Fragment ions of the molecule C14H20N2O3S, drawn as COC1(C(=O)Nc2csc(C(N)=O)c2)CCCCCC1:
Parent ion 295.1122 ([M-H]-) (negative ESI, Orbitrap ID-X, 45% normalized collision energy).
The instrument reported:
DOMINANT: 41.9981 [CNO-], 141.0124 [C5H5N2OS-], 220.0797 [C12H14NOS-], 263.0856 [C13H15N2O2S-]. INTERMEDIATE: 56.9800, 98.0065 [C4H4NS-], 162.0921, 186.0919, 192.0847 [C11H14NS-], 206.0150 [C9H6N2O2S-], 218.0637 [C12H12NOS-], 252.1058 [C13H18NO2S-], 295.1118 [C14H19N2O3S-]. MINOR: 80.9802 [C4HS-], 218.1177.
